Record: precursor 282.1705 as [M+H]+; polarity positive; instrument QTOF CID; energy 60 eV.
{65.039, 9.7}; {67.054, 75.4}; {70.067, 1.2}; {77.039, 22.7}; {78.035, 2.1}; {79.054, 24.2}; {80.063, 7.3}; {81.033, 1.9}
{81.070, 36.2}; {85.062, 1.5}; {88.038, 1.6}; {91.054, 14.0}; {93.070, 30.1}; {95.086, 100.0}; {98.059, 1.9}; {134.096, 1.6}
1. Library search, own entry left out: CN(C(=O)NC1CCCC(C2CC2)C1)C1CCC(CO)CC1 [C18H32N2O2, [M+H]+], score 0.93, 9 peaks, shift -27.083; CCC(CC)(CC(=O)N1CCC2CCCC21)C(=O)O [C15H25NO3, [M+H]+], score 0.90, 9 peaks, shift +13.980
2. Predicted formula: C15H23NO4
3. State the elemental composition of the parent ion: C15H24NO4+
4. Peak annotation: 95.086 C7H11+, 81.070 C6H9+, 67.054 C5H7+
5. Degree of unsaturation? 5
6. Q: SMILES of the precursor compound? O=C(O)CN(C(=O)CC1=CCCCC1)C1CCOCC1
7. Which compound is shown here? 2-[2-(cyclohex-1-en-1-yl)-N-(oxan-4-yl)acetamido]acetic acid
